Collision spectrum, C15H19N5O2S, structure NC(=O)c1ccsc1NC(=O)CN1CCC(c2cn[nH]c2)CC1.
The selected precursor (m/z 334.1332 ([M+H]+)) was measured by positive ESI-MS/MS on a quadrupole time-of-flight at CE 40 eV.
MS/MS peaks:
large (> 30 %): 121.076, 145.040, 164.119. medium (5–30 %): 70.065, 93.045. small (≤ 5 %): 80.050, 214.095.
